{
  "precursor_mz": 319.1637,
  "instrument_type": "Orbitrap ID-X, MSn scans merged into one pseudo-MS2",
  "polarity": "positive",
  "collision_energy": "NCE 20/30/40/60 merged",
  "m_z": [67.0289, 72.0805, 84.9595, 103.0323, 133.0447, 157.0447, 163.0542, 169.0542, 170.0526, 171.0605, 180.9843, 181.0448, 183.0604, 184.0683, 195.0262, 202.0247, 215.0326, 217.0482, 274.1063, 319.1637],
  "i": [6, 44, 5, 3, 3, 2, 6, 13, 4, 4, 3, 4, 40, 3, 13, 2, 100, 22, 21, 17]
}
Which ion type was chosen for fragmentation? [M+H]+. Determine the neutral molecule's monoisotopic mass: 318.1566. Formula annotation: C18H23FN2S. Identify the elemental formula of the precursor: C18H24FN2S+. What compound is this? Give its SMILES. CN(C)CCN(C)Cc1ccccc1Sc1ccccc1F. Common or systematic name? N~1~-{2-[(2-fluorophenyl)sulfanyl]benzyl}-N~1~,N~2~,N~2~-trimethyl-1,2-ethanediamine.
